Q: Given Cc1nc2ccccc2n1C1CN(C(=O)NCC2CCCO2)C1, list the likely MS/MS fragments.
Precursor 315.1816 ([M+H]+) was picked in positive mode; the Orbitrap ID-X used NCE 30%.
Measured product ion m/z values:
strong (>30%): 56.049 [C3H6N+] 133.076 [C8H9N2+] 315.182 [C17H23N4O2+]
medium (5-30%): 85.064 [C5H9O+] 146.096 158.096 [C11H12N+] 159.091 [C10H11N2+] 160.112 186.091 232.108
weak (<5%): 183.112 [C9H15N2O2+] 228.102 244.157 259.179
